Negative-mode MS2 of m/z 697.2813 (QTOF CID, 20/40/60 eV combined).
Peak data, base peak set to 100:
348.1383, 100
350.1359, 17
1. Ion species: [2M-H]-
2. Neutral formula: C19H24ClNO3
